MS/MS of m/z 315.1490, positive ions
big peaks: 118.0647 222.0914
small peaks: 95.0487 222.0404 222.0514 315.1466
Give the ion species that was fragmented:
[M+H]+
Neutral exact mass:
314.1419
Which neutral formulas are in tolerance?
C21H18N2O (-0.6 ppm), C15H23ClF4 (-2.3 ppm), C12H24ClFN2O4 (+2.7 ppm), C8H17F3N8O2 (-3.0 ppm), C11H27N2O4PS (-3.8 ppm); 21 CHNOPSFCl formulas within 5 ppm
Neutral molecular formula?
C21H18N2O
Which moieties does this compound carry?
alcohol, aniline nitrogen, benzene ring
Can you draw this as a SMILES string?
CC1=Nc2ccccc2C(O)(c2ccccc2)N1c1ccccc1
Instrument:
Orbitrap ID-X
Which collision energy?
30% (normalized)
